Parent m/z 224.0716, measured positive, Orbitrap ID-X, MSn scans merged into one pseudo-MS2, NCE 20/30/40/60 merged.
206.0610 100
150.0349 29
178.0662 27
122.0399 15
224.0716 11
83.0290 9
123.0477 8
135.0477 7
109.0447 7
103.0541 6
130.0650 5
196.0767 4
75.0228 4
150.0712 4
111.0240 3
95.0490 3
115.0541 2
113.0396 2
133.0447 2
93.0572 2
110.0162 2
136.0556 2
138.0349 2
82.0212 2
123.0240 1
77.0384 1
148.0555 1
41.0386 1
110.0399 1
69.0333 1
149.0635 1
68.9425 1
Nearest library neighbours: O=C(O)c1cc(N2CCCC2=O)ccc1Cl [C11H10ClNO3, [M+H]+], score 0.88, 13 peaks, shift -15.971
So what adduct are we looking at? [M+H]+
Give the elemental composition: C11H10FNO3
What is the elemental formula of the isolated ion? C11H11FNO3+
Main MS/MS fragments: 206.0610 C11H9FNO2+, 178.0662 C10H9FNO+, 150.0349 C8H5FNO+, 135.0477 C8H6FN+, 130.0650 C9H8N+, 123.0477 C7H6FN+, 122.0399 C7H5FN+, 109.0447 C7H6F+
Diagnostic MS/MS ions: 109.0447 = fluorobenzyl
Which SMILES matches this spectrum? O=C(O)c1cc(N2CCCC2=O)ccc1F
